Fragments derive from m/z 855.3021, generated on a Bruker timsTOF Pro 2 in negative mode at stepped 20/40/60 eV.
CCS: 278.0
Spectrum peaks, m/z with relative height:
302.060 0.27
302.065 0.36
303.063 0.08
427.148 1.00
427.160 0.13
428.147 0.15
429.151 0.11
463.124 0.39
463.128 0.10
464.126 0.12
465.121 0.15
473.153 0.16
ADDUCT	[2M-H]-
NEUTRAL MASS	428.1552
FORMULA	C18H28N4O4S2
SMILES	CC(=O)NCc1ccc(S(=O)(=O)N2CCN(C(=O)NC3CCCCC3)CC2)s1
NAME	N-cyclohexyl-4-{[5-(acetamidomethyl)thiophen-2-yl]sulfonyl}piperazine-1-carboxamide
